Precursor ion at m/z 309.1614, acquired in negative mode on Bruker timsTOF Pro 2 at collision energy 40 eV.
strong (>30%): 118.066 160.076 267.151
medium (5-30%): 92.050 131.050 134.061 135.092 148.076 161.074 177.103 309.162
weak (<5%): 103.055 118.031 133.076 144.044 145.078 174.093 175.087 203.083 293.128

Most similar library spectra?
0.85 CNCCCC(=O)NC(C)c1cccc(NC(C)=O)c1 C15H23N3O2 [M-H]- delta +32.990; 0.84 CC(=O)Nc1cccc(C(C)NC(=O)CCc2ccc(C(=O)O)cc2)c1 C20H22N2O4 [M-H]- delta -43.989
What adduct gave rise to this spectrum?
[M-H]-
Monoisotopic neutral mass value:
310.1681
MolecularFormula:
C19H22N2O2
Functional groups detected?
amide, benzene ring
In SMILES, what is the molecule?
CC(=O)Nc1cccc(C(C)NC(=O)CCc2ccccc2)c1
